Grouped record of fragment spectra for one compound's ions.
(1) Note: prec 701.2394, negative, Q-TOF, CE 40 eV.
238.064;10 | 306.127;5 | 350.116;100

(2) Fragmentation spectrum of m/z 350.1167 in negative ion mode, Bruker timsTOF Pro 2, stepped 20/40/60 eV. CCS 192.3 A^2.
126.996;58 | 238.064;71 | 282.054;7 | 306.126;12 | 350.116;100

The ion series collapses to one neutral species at 351.1233 from 701.2394 as [2M-H]-, 351.1240 from 350.1167 as [M-H]-.
1. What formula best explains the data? C18H22ClNO4
2. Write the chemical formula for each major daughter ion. from the [M-H]- precursor, 306.126 C17H21ClNO2-; 282.054 C13H13ClNO4-; 238.064 C12H13ClNO2-; 126.996 C6H4ClO-
3. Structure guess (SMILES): c1cc(Cl)cc(C(=O)N2CCCC(C(=O)O)C2)c1OC1CCCC1
